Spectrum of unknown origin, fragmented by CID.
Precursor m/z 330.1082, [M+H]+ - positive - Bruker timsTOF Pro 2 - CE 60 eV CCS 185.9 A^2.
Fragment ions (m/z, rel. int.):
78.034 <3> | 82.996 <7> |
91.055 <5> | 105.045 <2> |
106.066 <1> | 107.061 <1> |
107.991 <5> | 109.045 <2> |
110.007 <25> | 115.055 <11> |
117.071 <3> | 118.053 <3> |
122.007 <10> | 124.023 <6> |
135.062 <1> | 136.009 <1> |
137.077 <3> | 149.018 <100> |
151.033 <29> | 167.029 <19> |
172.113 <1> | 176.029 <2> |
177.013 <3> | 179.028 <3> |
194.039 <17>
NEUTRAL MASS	329.0998
PRECURSOR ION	C17H17FN3OS+
FRAGMENTS	194.039 C8H8N3OS+, 179.028 C8H7N2OS+
FORMULA	C17H16FN3OS
RDBE	11
GROUPS	amide, benzene ring, pyridine, aryl fluoride
SMILES	Cc1ccc(C(C)NC(=O)c2cnc3snc(C)c3c2)cc1F
